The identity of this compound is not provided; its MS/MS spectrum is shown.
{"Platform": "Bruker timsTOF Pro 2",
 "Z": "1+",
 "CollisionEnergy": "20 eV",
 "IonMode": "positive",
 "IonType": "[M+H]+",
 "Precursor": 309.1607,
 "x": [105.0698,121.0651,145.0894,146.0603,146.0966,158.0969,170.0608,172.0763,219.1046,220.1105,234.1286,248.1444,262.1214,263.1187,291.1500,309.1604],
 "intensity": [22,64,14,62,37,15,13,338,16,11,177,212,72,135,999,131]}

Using [M+H]+, the arithmetic 309.1607 - 1.0073 gives 308.1534 Da for M.
There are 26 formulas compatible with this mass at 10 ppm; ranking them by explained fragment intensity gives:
C19H20N2O2 +3.1 ppm, 96%
C16H21FN2O3 -0.6 ppm, 95%
C9H18F2N8O2 +4.4 ppm, 93%
C10H22FN6O2P +2.7 ppm, 92%
C11H24N4O4S +5.2 ppm, 74%
C19H20N2O2 explains the most fragment signal, so it is taken as the formula (+3.1 ppm, 11 rings plus double bonds).
Working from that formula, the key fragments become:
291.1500 C19H19N2O+, loss of water (H2O)
263.1187 C17H15N2O+, loss of C2H6O
262.1214 C18H16NO+, loss of CH5NO
172.0763 C11H10NO+, loss of C8H11NO
146.0966 C10H12N+, loss of C9H9NO2
146.0603 C9H8NO+, loss of C10H13NO
121.0651 C8H9O+, loss of C11H12N2O
Output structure CCn1cc(C(=O)NCc2cccc(CO)c2)c2ccccc21, formula C19H20N2O2.
